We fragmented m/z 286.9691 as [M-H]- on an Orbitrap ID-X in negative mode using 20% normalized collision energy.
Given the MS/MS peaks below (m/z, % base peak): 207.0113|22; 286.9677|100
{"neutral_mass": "287.9762", "formula": "C10H8O6S2", "class": "Naphthalene sulfonic acids and derivatives", "name": "1,5-NAPHTHALENEDISULFONIC ACID", "smiles": "O=S(=O)(O)c1cccc2c(S(=O)(=O)O)cccc12"}
